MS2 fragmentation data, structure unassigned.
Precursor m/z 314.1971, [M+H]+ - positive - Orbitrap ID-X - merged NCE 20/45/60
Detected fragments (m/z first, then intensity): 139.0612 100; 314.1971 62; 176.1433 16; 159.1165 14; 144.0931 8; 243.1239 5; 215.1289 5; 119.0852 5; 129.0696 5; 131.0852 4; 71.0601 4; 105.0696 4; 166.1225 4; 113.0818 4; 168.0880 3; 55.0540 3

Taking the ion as [M+H]+, the neutral mass is 314.1971 - 1.0073 = 313.1898 Da.
Candidates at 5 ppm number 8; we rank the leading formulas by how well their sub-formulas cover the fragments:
C17H23N5O -1.4 ppm, 100%
C9H25ClFN9 -2.3 ppm, 82%
C17H31NS2 +0.1 ppm, 73%
C16H27NO5 +2.9 ppm, 17%
Formula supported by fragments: C17H23N5O, -1.4 ppm, RDBE 9.
Candidate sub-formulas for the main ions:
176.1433 C12H18N+, loss of C5H6N4O
159.1165 C12H15+, loss of C5H9N5O
144.0931 C11H12+, loss of C6H12N5O
139.0612 C5H7N4O+, loss of C12H17N
131.0852 C10H11+, loss of C7H13N5O
129.0696 C10H9+, loss of C7H15N5O
119.0852 C9H11+, loss of C8H13N5O
105.0696 C8H9+, loss of C9H15N5O
71.0601 C3H7N2+, loss of C14H17N3O
Interpreted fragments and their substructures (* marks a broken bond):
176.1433 *N1CCC(c2ccc(C)cc2C)C1
159.1165 *CCC(C*)c1ccc(C)cc1C
139.0612 *C(=O)Nc1nc(C)n(C)n1
119.0852 *C(*)c1ccc(C)cc1C
Best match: Cc1ccc(C2CCN(C(=O)Nc3nc(C)n(C)n3)C2)c(C)c1 [C17H23N5O]
